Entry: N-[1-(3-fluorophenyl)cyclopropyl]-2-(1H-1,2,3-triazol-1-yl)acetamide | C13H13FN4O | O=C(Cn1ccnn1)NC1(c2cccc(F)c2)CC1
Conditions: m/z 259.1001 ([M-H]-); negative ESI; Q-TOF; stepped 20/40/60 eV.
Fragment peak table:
68.026 27 "C2H2N3-", 82.041 3 "C3H4N3-", 82.043 2, 95.031 21 "C6H4F-", 97.041 53, 134.042 2 "C8H5FN-", 148.057 4 "C9H7FN-", 175.045 2, 175.068 18, 176.052 57 "C10H7FNO-", 177.044 3, 188.053 9, 190.067 3 "C11H9FNO-", 205.080 13, 257.082 5, 259.100 100 "C13H12FN4O-"
CCS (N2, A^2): 159.2
